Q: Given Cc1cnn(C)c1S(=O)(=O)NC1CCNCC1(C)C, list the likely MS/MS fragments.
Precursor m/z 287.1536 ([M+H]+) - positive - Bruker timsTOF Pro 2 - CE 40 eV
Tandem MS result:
<peaks>
112.1131 Th, 100
83.0863 Th, 72
70.0663 Th, 10
95.0864 Th, 5
</peaks>
